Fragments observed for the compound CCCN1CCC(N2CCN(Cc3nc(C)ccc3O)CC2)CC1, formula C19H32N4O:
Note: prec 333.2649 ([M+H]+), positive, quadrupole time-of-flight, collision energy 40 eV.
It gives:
[84.081, 76] "C5H10N+"
[94.066, 21] "C6H8N+"
[98.097, 58] "C6H12N+"
[122.061, 149] "C7H8NO+"
[124.113, 34] "C8H14N+"
[126.128, 999] "C8H16N+"
[212.213, 23] "C12H26N3+"
CCS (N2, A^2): 190.7
